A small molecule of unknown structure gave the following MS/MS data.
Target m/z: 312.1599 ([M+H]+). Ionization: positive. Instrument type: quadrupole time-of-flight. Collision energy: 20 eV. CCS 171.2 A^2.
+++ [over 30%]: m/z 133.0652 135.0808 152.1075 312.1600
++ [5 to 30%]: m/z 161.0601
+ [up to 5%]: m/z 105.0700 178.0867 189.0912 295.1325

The [M+H]+ assignment implies a neutral mass of 312.1599 - 1.0073 = 311.1526 Da.
10 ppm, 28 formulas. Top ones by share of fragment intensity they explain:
C19H21NO3 +1.5 ppm, 98%
C16H22FNO4 -2.1 ppm, 98%
C13H22N5O2P +4.9 ppm, 100%
C12H18FN7O2 +6.5 ppm, 100%
Tied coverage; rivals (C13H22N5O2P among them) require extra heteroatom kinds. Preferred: C19H21NO3, +1.5 ppm, RDBE 10.
What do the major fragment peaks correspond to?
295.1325 C19H19O3+, loss of ammonia (H3N)
178.0867 C10H12NO2+, loss of C9H10O
161.0601 C10H9O2+, loss of C9H13NO
152.1075 C9H14NO+, loss of C10H8O2
135.0808 C9H11O+, loss of C10H11NO2
133.0652 C9H9O+, loss of C10H13NO2
105.0700 C8H9+, loss of C11H13NO3
Possible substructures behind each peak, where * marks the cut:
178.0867 *C(=O)NCCc1cccc(OC)c1
161.0601 *C(=O)C1COc2ccccc2C1
152.1075 *NCCc1cccc(OC)c1
135.0808 *CCc1cccc(OC)c1
Our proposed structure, C(=O)(NCCc1cccc(OC)c1)C1COc2ccccc2C1, matches the formula C19H21NO3.
